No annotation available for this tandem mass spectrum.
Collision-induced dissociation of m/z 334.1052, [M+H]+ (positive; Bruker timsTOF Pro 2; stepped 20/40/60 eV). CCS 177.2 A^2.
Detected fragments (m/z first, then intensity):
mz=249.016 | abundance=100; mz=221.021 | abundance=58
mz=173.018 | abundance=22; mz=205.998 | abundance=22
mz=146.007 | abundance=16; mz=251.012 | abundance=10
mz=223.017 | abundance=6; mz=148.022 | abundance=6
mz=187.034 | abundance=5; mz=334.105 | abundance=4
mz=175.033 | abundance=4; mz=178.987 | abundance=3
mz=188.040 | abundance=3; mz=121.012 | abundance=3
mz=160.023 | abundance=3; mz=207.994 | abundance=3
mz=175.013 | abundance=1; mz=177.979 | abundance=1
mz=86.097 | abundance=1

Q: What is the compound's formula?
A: C16H19N3OS2
Q: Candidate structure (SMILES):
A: CCN(C(=O)CSc1ncnc2sc3c(c12)CCC3)C1CC1
